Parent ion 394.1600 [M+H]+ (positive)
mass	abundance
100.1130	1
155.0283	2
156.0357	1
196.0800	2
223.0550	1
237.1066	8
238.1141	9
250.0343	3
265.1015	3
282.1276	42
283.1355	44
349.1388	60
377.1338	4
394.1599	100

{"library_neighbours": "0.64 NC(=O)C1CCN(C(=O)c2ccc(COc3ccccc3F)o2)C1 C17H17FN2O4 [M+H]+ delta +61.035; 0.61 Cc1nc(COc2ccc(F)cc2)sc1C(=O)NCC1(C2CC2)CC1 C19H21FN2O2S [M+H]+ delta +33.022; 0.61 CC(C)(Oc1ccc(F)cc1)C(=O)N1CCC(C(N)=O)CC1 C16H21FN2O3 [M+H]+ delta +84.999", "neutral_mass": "393.1522", "formula": "C19H24FN3O3S", "precursor_ion": "C19H25FN3O3S+", "neutral_losses": "H3N (ammonia) to 377.1338; CH3NO (formamide (or NH3 + CO)) to 349.1388", "groups": "amide, benzene ring, thiazole, aryl fluoride", "smiles": "CCC(NC(=O)c1sc(COc2ccc(F)cc2)nc1C)(C(N)=O)C(C)C", "instrument": "Bruker timsTOF Pro 2", "collision_energy": "20 eV", "ccs": "200.8"}
